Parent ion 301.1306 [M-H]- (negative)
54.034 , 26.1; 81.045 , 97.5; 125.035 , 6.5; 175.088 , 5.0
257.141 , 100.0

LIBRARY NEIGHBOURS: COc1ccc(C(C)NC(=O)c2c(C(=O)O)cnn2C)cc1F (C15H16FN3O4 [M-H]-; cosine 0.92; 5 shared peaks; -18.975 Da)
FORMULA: C15H18N4O3
FRAGMENTS: 257.141 C14H17N4O-, 125.035 C5H5N2O2-, 81.045 C4H5N2-
NEUTRAL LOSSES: CO2 (carbon dioxide) to 257.141
GROUPS: carboxylic acid; amide; aniline nitrogen; benzene ring; pyrazole
SMILES: Cn1ncc(C(=O)O)c1C(=O)Nc1cccc(N(C)C)c1C
INSTRUMENT: Orbitrap ID-X
COLLISION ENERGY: NCE 30
